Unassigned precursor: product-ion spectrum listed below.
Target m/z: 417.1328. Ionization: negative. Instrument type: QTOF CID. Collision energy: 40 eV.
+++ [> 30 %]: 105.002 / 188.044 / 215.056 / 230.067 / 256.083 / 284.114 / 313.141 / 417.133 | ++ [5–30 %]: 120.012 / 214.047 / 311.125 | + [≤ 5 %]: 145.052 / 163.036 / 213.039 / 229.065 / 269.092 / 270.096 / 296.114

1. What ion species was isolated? [M-H]-
2. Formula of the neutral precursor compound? C16H21F3N6O2S
3. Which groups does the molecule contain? sulfonamide; piperidine; trifluoromethyl
4. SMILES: Cc1c(NC2CCN(S(=O)(=O)C3CC3)CC2)nn2c(C(F)(F)F)nnc2c1C
